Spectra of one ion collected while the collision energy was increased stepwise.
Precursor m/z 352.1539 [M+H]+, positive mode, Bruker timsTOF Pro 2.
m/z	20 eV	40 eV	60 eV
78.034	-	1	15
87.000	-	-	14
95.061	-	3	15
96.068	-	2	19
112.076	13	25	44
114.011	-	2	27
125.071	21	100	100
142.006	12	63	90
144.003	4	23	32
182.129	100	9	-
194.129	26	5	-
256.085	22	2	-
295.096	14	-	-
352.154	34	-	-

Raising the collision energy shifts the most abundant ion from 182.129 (C9H16N3O+) to 125.071 (C6H9N2O+).
{"formula": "C16H22ClN5O2", "smiles": "N(CC1OCCN(C)C1c1ccnn1C)C(=O)c1cc(Cl)cn1C"}
